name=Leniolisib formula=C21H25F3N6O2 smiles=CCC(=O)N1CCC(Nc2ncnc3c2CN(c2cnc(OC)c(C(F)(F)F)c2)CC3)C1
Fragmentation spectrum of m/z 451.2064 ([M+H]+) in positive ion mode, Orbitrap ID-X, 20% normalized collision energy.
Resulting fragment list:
mz:124.087 int:6
mz:247.156 int:100 = C13H19N4O+
mz:451.206 int:92 = C21H26F3N6O2+
